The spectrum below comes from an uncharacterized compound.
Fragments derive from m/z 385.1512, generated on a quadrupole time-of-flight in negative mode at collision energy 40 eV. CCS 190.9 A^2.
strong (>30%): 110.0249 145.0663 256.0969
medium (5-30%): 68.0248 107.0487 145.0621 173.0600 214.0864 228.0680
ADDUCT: [M+HCOO]-
FORMULA: C18H20N4O3
SMILES: Cc1c(C(=O)N2CCC(O)(Cn3ccnn3)C2)oc2c(C)cccc12
